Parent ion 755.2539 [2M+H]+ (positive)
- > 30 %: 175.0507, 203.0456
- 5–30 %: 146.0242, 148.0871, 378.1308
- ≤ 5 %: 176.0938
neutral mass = 377.1236
formula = C18H15N7O3
fragments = 378.1308 C18H16N7O3+; 203.0456 C10H7N2O3+; 176.0938 C8H10N5+; 175.0507 C9H7N2O2+; 146.0242 C8H4NO2+
smiles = Cc1ccc(NC(=O)Cn2c(=O)[nH]c3ccccc3c2=O)cc1-n1cnnn1
instrument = Bruker timsTOF Pro 2
collision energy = 40 eV
ccs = 251.8
